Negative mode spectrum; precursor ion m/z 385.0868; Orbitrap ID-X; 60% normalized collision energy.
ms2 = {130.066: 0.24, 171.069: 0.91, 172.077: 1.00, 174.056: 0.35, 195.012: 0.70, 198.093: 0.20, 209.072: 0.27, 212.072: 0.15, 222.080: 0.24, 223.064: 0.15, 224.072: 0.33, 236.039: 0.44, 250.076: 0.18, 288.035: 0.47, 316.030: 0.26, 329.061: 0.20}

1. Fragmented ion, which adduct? [M-H]-
2. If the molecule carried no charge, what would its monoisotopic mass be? 386.0936
3. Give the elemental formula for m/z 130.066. C9H8N-
4. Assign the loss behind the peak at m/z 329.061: C3H4O
5. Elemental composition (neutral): C19H18N2O5S
6. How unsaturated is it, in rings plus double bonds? 12
7. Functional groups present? aniline nitrogen; sulfonamide; benzene ring
8. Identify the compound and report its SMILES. Cc1noc(C)c1-c1ccc(S(=O)(=O)Nc2ccc3c(c2)OCCO3)cc1
9. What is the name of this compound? N-(2,3-DIHYDRO-1,4-BENZODIOXIN-6-YL)-4-(3,5-DIMETHYL-1,2-OXAZOL-4-YL)BENZENE-1-SULFONAMIDE
